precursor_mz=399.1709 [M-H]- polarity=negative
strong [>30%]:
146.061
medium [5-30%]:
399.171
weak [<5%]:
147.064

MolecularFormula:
C25H24N2O3
Annotate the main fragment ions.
146.061 C9H8NO-
Determine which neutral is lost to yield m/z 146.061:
C16H15NO2
SMILES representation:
CC(NC(=O)C1CNC(=O)c2ccccc21)c1cccc(OCc2ccccc2)c1
Instrument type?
Bruker timsTOF Pro 2
CE:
20/40/60 eV combined
CCS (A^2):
197.9
